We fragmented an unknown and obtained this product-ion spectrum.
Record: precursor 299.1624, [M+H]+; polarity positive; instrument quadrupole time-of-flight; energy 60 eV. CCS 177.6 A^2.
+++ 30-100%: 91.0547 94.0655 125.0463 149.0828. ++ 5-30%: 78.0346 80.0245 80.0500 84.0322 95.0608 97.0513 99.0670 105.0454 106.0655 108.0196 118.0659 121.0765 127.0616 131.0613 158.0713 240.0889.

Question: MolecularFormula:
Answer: C15H18N6O
Question: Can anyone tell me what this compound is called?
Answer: 4-[3-(4-methylphenyl)-1,2,4-oxadiazol-5-yl]-N3-(propan-2-yl)-1H-pyrazole-3,5-diamine
Question: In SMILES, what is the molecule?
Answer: Cc1ccc(-c2noc(-c3c(NC(C)C)n[nH]c3N)n2)cc1
